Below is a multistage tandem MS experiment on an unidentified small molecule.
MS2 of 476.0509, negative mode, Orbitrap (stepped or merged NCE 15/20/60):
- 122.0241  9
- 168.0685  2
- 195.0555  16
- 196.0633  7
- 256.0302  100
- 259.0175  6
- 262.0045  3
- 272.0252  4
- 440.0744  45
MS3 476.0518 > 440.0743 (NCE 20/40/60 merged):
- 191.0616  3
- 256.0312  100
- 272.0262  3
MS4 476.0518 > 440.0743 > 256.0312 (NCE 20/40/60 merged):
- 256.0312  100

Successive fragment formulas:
C21H19ClN3O4S2- -(ClH)-> C21H18N3O4S2- -(C8H10NO2S)-> C13H8N2O2S-
ADDUCT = [M+Cl]-
FORMULA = C21H19N3O4S2
SMILES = Cc1ccc(C)c(NS(=O)(=O)c2ccc(NC3=NS(=O)(=O)c4ccccc43)cc2)c1
NAME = N-(2,5-dimethylphenyl)-4-[(1,1-dioxido-1,2-benzisothiazol-3-yl)amino]benzenesulfonamide
